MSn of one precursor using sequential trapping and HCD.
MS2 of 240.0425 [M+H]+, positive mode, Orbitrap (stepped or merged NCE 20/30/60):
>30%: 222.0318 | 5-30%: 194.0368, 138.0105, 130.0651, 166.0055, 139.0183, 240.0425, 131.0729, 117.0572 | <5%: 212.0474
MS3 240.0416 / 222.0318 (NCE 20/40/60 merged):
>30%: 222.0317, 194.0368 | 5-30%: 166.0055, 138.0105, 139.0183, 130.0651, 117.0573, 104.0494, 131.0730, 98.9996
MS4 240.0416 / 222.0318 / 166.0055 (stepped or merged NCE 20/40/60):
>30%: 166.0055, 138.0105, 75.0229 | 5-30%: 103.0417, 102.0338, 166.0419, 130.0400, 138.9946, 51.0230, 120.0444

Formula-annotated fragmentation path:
C11H11ClNO3+, minus H2O gives C11H9ClNO2+, minus C3H4O gives C8H5ClNO+
- Molecular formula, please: C11H10ClNO3
- Give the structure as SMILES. O=C(O)c1cc(N2CCCC2=O)ccc1Cl
- What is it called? 2-CHLORO-5-(2-OXOPYRROLIDIN-1-YL)BENZOIC ACID
